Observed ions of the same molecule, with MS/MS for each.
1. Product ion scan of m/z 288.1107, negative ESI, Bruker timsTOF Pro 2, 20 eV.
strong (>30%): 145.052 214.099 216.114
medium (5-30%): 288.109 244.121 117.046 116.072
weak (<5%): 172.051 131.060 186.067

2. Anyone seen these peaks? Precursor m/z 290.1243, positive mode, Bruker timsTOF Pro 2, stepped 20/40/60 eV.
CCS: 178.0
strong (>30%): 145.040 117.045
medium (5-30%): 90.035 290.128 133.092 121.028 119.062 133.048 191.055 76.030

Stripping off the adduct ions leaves 289.1180 from 288.1107 as [M-H]-, 289.1170 from 290.1243 as [M+H]+.
FORMULA	C13H15N5O3
FRAGMENTS	from the [M+H]+ precursor, 76.030 C6H4+
SMILES	CCCN(CC(=O)O)C(=O)c1ccc(-n2cnnn2)cc1
NAME	2-{N-propyl-1-[4-(1H-1,2,3,4-tetrazol-1-yl)phenyl]formamido}acetic acid
